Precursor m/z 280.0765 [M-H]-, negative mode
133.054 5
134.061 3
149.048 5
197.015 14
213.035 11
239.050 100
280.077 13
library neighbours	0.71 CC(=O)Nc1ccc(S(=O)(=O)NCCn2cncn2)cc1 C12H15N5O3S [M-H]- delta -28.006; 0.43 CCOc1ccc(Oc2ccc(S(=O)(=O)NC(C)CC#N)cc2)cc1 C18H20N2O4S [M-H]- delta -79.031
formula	C12H15N3O3S
fragments	239.050 C10H11N2O3S-; 213.035 C8H9N2O3S-; 197.015 C8H7NO3S-
smiles	c1cc(NC(C)=O)ccc1S(=O)(=O)NC(C)CC#N
instrument	Bruker timsTOF Pro 2
collision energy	20 eV
ccs	165.0
